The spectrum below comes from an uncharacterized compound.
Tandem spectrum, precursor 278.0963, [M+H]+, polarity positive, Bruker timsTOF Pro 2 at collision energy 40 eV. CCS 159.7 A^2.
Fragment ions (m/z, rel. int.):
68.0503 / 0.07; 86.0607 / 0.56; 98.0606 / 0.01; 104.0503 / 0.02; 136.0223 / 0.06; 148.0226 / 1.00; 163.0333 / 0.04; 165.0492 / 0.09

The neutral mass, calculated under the [M+H]+ assumption, is 278.0963 - 1.0073 = 277.0890 Da.
My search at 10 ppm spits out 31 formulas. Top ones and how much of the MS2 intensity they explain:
C7H14F3N3O5 +1.7 ppm, 87%
C13H15N3O2S +1.9 ppm, 100%
C10H16FN3O3S -2.2 ppm, 43%
best_formula=C13H15N3O2S ppm_error=+1.9 rdbe=8
Diagnostic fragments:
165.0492 C8H9N2S+, loss of C5H7NO2
163.0333 C8H7N2S+, loss of C5H9NO2
148.0226 C8H6NS+, loss of C5H10N2O2
136.0223 C7H6NS+, loss of C6H10N2O2
86.0607 C4H8NO+, loss of C9H8N2OS
68.0503 C4H6N+, loss of C9H10N2O2S
These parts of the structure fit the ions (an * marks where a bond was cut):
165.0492 *NCc1nc2ccccc2s1
163.0333 *NCc1nc2ccccc2s1
148.0226 *Cc1nc2ccccc2s1
136.0223 *c1nc2ccccc2s1
Correct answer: O=C(NCc1nc2ccccc2s1)C1CC(O)CN1 with formula C13H15N3O2S
